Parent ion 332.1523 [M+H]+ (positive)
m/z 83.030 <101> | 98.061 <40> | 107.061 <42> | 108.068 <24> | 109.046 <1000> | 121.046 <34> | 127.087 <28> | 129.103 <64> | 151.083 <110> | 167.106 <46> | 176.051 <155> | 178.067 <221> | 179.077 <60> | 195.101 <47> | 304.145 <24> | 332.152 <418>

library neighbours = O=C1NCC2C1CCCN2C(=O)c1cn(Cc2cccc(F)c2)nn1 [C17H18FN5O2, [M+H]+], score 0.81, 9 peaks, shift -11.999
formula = C16H18FN5O2
precursor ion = C16H19FN5O2+
diagnostic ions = 109.046 = fluorobenzyl
rdbe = 10
smiles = O=C(c1cn(Cc2cccc(F)c2)nn1)N1CCOC2CNCC21
name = 4-[(4aR,7aS)-octahydropyrrolo[3,4-b][1,4]oxazine-4-carbonyl]-1-[(3-fluorophenyl)methyl]-1H-1,2,3-triazole
instrument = Bruker timsTOF Pro 2
collision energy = 20/40/60 eV combined
ccs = 184.9
